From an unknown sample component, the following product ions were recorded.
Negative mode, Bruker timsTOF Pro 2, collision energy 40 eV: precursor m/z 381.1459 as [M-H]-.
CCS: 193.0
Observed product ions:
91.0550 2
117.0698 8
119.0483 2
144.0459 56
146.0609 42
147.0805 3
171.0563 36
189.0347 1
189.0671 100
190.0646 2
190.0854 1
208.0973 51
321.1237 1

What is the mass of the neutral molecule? 382.1529. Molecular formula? C21H22N2O5. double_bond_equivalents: 12. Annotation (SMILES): COc1cccc(C(C)(CC(=O)O)NC(=O)CN2Cc3ccccc3C2=O)c1.
